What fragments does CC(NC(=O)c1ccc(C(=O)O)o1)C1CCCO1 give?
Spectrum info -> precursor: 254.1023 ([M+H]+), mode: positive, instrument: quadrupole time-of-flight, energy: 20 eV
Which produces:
**up to 5%** 79.0545 [C6H7+]	236.0918 [C12H14NO4+]
**5 to 30%** 182.0450 [C8H8NO4+]	139.0029 [C6H3O4+]
**over 30%** 99.0809 [C6H11O+]	254.1028 [C12H16NO5+]	156.0297 [C6H6NO4+]	81.0702 [C6H9+]
Ion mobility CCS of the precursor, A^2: 155.6
